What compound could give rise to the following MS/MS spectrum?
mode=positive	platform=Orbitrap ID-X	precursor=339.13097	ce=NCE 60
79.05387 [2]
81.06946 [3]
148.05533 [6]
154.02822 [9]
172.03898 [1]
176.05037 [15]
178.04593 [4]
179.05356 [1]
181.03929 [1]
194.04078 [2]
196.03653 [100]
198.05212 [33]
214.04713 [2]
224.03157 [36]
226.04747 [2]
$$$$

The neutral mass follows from [M+H]+ as 339.13097 - 1.0073 = 338.1237 Da.
Mass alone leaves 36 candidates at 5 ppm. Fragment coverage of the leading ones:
C15H14N8O2 -0.8 ppm, 86%
C17H17F3N2O2 -1.5 ppm, 99%
C8H19F4N6O2P -1.9 ppm, 94%
C12H23FN4O2S2 -2.8 ppm, 85%
Assigned: C17H17F3N2O2; ppm error -1.5; rings + double bonds 9.
Fragment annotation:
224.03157 C11H5F3NO+, loss of C6H13NO
198.05212 C10H7F3N+, loss of C7H11NO2
196.03653 C10H5F3N+, loss of C7H13NO2
178.04593 C10H6F2N+, loss of C7H12FNO2
154.02822 C10H4NO+, loss of C7H14F3NO
Fragments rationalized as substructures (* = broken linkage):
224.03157 *C(=O)c1cnc2ccccc2c1C(F)(F)F
198.05212 *c1cnc2ccccc2c1C(F)(F)F
196.03653 *c1cnc2ccccc2c1C(F)(F)F
154.02822 *C(=O)c1cnc2ccccc2c1*
Spectrum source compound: c1ccc2ncc(C(=O)NCC3CCCOC3)c(C(F)(F)F)c2c1, C17H17F3N2O2.
